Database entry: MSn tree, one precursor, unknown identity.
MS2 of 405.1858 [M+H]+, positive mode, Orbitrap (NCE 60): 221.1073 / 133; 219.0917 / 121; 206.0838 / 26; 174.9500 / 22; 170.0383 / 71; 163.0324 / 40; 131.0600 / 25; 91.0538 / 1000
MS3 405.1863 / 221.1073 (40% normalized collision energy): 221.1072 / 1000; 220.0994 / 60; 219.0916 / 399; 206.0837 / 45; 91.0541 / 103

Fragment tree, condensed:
C22H25N6S+, minus C7H12N4S gives C15H13N2+
Q: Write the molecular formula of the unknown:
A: C22H24N6S
Q: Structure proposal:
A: c1ccc(Cn2c(CSc3nnnn3C3CCCCC3)nc3ccccc32)cc1
